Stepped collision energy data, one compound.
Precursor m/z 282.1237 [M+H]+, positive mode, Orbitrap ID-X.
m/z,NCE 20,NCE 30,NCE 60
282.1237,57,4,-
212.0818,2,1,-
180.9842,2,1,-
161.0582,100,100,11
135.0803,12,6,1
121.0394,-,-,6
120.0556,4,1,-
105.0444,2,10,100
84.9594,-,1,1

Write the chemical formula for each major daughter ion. 161.0582 C8H7N3O+; 135.0803 C9H11O+. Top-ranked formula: C16H15N3O2. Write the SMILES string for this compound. Cc1cc(C)cc(OCc2nc(-c3cccnc3)no2)c1.
